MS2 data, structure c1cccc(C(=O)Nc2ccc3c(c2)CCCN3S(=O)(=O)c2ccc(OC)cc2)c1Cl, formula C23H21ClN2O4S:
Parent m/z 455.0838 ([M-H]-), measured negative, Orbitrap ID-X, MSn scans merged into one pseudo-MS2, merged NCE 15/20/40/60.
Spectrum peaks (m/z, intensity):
strong (>30%): 171.012 92.027 63.962
medium (5-30%): 155.989 108.022 107.050
weak (<5%): 123.045 93.034
